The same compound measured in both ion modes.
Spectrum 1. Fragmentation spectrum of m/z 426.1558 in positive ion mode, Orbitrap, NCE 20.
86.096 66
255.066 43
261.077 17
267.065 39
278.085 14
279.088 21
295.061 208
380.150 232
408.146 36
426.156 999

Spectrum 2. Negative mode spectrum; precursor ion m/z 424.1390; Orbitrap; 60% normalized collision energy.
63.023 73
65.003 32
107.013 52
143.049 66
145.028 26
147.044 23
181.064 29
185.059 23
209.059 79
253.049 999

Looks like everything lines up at 425.1485 from 426.1558 as [M+H]+; 425.1463 from 424.1390 as [M-H]- neutral.
Formula: C23H23NO7
Fragments: from the [M-H]- precursor, 253.049 C15H9O4-; 209.059 C14H9O2-; 63.023 C5H3-
Class: Flavonoids / Flavones
Smiles: CC(C)CC(NC(=O)COc1cc(O)c2c(=O)cc(-c3ccccc3)oc2c1)C(=O)O
